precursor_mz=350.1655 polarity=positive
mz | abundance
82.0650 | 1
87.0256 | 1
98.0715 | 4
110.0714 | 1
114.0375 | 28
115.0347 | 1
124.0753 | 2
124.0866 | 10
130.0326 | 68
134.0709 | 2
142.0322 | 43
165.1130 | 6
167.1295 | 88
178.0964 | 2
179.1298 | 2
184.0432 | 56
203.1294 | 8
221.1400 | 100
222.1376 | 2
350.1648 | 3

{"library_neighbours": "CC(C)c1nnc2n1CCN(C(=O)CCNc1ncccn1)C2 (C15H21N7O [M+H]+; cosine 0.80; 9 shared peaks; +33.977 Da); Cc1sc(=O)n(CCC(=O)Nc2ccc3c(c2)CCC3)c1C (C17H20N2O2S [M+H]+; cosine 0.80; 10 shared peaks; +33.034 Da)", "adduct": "[M+H]+", "formula": "C16H23N5O2S", "fragments": "221.1400 C11H17N4O+, 167.1295 C8H15N4+, 130.0326 C5H8NOS+", "smiles": "Cc1sc(=O)n(CCC(=O)N2CCN(c3nccn3C)CC2)c1C", "instrument": "Bruker timsTOF Pro 2", "collision_energy": "40 eV", "ccs": "175.7"}
